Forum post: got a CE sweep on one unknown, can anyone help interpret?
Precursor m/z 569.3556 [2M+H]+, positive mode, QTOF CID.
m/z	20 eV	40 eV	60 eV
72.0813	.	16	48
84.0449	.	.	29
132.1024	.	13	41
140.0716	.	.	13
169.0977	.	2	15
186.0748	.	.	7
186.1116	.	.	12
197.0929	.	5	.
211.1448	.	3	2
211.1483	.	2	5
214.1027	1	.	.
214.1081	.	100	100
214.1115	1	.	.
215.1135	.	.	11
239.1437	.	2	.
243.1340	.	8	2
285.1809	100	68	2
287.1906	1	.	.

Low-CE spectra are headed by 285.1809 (C14H25N2O4+); high-CE spectra are headed by 214.1081 (C10H16NO4+).
Question: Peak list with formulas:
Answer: 285.1809 C14H25N2O4+; 214.1081 C10H16NO4+; 186.1116 C9H16NO3+; 169.0977 C8H13N2O2+; 140.0716 C7H10NO2+; 132.1024 C6H14NO2+; 84.0449 C4H6NO+; 72.0813 C4H10N+
Question: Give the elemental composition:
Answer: C14H24N2O4
Question: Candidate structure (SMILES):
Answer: CCOC(=O)CN(CC)C(=O)C1CC(=O)N(C(C)C)C1
